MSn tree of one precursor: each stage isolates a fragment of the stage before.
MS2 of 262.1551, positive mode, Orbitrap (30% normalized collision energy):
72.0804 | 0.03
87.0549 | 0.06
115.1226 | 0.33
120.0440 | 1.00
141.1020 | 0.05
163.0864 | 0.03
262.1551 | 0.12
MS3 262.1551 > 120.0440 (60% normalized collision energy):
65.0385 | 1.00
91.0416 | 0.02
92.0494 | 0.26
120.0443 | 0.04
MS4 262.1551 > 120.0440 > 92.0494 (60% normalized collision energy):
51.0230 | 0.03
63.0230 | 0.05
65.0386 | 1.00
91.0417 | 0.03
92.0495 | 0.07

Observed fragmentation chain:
C14H20N3O2+ -(C7H14N2O)-> C7H6NO+ -(CO)-> C6H6N+
Adduct	[M+H]+
Formula	C14H19N3O2
Smiles	CCCC1C(=O)NCCN1C(=O)Cc1ccncc1
